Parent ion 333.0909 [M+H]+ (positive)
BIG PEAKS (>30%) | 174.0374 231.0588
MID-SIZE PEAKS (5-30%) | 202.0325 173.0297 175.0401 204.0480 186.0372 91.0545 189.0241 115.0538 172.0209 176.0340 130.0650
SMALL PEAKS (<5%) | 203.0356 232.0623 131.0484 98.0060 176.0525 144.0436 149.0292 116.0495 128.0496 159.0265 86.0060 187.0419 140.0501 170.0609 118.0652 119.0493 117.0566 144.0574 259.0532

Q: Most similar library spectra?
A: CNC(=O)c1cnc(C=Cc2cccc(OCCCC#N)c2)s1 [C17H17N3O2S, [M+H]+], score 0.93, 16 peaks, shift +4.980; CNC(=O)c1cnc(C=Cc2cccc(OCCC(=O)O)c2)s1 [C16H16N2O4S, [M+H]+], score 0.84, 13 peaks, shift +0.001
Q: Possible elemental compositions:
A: C16H16N2O4S (+1.6 ppm), C17H12N6S (-2.4 ppm), C13H20ClF3O2S (+3.5 ppm), C17H9FN6O (+4.3 ppm); 86 CHNOPSFCl formulas within 10 ppm
Q: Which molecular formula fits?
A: C16H16N2O4S
Q: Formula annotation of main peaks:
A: 231.0588 C12H11N2OS+; 204.0480 C11H10NOS+; 202.0325 C11H8NOS+; 174.0374 C10H8NS+; 173.0297 C10H7NS+
Q: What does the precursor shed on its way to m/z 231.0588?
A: C4H6O3
Q: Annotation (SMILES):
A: CNC(=O)c1cnc(C=Cc2cccc(OC(C)C(=O)O)c2)s1
Q: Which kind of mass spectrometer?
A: Bruker timsTOF Pro 2
Q: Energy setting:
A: 60 eV
Q: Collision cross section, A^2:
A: 188.3
